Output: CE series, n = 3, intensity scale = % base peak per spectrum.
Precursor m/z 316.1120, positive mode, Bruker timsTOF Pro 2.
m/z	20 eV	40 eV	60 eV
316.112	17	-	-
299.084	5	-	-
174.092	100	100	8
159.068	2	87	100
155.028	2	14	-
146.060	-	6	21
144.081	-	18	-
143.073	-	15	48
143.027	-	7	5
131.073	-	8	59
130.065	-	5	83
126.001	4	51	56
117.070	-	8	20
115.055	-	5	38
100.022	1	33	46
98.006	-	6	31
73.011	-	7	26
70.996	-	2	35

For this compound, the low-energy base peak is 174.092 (C11H12NO+) and the high-energy base peak is 159.068 (C10H9NO+).
Q: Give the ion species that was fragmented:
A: [M+H]+
Q: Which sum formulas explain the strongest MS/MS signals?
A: 174.092 C11H12NO+; 159.068 C10H9NO+; 155.028 C6H7N2OS+; 146.060 C9H8NO+; 144.081 C10H10N+; 143.073 C10H9N+; 131.073 C9H9N+; 130.065 C9H8N+
Q: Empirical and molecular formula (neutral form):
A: C16H17N3O2S
Q: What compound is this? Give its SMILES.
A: COc1cccc2[nH]cc(CCNC(=O)c3scnc3C)c12
